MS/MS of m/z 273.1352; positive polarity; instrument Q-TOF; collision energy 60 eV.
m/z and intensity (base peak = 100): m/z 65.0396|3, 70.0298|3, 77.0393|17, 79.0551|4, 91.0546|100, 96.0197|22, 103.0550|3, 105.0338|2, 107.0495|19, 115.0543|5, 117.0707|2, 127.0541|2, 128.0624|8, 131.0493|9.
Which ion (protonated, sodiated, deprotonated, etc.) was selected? [M+H]+
Assigned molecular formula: C14H16N4O2
Which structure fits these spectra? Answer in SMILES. CC(C1Cc2ccccc2O1)N(C)C(=O)c1c[nH]nn1
